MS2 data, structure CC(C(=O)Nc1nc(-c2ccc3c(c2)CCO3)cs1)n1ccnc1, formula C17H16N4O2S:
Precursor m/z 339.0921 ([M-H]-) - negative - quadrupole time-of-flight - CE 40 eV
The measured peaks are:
# mass/charge	height
67.030	0.21
163.063	1.00
175.021	0.06
190.033	0.04
215.029	0.04
216.035	0.24
217.044	0.75
339.091	0.20
